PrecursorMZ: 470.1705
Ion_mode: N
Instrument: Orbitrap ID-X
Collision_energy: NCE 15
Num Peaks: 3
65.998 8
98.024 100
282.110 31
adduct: [M-H]-
precursor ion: C25H23F3N3O3-
formula: C25H24F3N3O3
class: Organoheterocyclic compounds > Quinolines and derivatives > Phenylquinolines
groups: ester; ketone; methoxy; aniline nitrogen; benzene ring; pyridine; trifluoromethyl
smiles: COC(=O)C1=C(N)N(c2cccc(C(F)(F)F)c2)C2=C(C(=O)CC(C)(C)C2)C1c1cccnc1
